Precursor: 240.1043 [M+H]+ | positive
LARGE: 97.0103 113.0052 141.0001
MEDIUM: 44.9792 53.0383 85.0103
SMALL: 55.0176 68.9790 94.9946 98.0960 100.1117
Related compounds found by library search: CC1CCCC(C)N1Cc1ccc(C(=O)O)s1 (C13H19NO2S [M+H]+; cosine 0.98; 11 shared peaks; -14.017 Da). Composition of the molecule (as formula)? C12H17NO2S. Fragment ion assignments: 141.0001 C6H5O2S+; 113.0052 C5H5OS+; 97.0103 C5H5S+; 85.0103 C4H5S+; 53.0383 C4H5+. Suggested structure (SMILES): CC1CCCN(Cc2ccc(C(=O)O)s2)C1. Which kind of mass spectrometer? Orbitrap ID-X. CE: NCE 60%.
